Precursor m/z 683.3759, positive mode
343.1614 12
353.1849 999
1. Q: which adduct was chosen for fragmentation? [2M+Na]+
2. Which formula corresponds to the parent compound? C19H26N2O3
3. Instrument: Bruker timsTOF Pro 2
4. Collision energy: 20 eV
5. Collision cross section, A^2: 244.6
